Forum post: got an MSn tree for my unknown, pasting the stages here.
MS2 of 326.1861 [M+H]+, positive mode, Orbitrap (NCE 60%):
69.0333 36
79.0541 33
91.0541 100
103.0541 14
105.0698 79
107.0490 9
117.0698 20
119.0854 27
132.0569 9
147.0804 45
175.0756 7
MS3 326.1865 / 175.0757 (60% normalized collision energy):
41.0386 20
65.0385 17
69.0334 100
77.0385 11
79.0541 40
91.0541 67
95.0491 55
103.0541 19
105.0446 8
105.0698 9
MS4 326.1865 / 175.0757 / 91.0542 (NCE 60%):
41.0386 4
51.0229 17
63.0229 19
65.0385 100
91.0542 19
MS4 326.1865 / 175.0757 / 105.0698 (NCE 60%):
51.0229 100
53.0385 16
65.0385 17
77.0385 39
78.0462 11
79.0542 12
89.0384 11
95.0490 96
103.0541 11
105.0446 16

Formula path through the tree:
C19H24N3O2+, minus C8H13N3 gives C11H11O2+, minus C4H4O2 gives C7H7+
C19H24N3O2+, minus C8H13N3 gives C11H11O2+, minus C3H2O2 gives C8H9+
- Formula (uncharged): C19H23N3O2
- Compound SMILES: O=C(c1cc(C2CC2)oc1C1CC1)N1CCCC(c2ccn[nH]2)C1
